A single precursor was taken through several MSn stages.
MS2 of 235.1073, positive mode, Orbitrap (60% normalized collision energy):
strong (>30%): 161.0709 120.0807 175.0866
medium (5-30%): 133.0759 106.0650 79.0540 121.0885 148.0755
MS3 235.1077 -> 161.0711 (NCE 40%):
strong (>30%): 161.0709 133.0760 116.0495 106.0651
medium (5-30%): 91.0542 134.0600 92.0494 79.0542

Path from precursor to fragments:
C12H15N2O3+ -(C3H6O2)-> C9H9N2O+
{"adduct": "[M+H]+", "formula": "C12H14N2O3", "smiles": "Cc1nc2onc(C)c2c(C)c1CCC(=O)O"}
